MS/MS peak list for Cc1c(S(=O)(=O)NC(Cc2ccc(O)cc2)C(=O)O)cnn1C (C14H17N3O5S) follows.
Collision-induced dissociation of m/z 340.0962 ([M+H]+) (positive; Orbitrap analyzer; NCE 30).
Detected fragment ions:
TALL [> 30 %]: 136.0757 [C8H10NO+] / 159.0223 [C5H7N2O2S+]
MEDIUM [5–30 %]: 119.0490 [C8H7O+]
SHORT [≤ 5 %]: 56.0493 / 91.0540 [C7H7+] / 97.0758 [C5H9N2+] / 111.0551 / 135.0679 [C8H9NO+] / 294.0920 [C13H16N3O3S+]
